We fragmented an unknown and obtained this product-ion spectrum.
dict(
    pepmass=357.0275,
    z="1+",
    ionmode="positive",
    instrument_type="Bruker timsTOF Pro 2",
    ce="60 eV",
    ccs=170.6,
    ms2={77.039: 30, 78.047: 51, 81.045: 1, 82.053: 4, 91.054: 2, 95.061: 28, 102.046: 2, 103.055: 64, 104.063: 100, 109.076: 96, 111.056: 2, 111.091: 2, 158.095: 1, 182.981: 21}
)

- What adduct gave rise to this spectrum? [M+H]+
- Neutral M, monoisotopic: 356.0194
- Which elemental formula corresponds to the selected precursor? C14H18BrN2O2S+
- Molecular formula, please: C14H17BrN2O2S
- Structure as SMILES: CCc1nc(C)cn1S(=O)(=O)c1cc(Br)c(C)cc1C
